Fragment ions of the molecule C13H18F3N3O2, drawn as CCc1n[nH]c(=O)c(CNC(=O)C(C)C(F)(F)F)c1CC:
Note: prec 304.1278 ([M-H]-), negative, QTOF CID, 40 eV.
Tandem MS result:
120.024 8
140.032 7
149.068 6
151.075 9
151.086 49 C8H11N2O-
151.090 25
163.086 25 C9H11N2O-
164.094 10 C9H12N2O-
174.075 9
176.079 6
176.082 10 C9H10N3O-
177.084 7
177.086 11
180.113 100 C9H14N3O-
180.119 13
200.121 9
216.114 26 C12H14N3O-
244.106 7 C11H13F3N3-
244.110 25 C13H14N3O2-
244.121 7
